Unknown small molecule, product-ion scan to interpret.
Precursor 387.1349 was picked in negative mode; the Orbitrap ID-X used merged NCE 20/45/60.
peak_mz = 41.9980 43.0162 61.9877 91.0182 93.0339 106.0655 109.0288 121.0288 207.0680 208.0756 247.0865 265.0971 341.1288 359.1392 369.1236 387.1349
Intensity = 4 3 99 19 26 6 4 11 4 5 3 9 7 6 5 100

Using [M-H]-, the arithmetic 387.1349 + 1.0073 gives 388.1422 Da for M.
5 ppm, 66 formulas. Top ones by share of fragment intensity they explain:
C15H21F5N2O4 +0.1 ppm, 97%
C23H20N2O4 -0.3 ppm, 99%
C14H22FN6O4P -0.6 ppm, 96%
C13H18F2N8O4 +0.7 ppm, 99%
C10H19F3N8O5 -2.3 ppm, 97%
Tied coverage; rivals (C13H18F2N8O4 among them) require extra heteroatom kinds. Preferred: C23H20N2O4, -0.3 ppm, RDBE 15.
Fragment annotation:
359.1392 C22H19N2O3-, loss of carbon monoxide (CO)
341.1288 C22H17N2O2-, loss of CH2O2
265.0971 C16H13N2O2-, loss of C7H6O2
121.0288 C7H5O2-, loss of C16H14N2O2
106.0655 C7H8N-, loss of C16H11NO4
93.0339 C6H5O-, loss of C17H14N2O3
91.0182 C6H3O-, loss of C17H16N2O3
Spectrum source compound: Cc1ccc(C(=O)N(C)c2ccccc2)cc1NC(=O)c1ccc2c(c1)OCO2, C23H20N2O4.
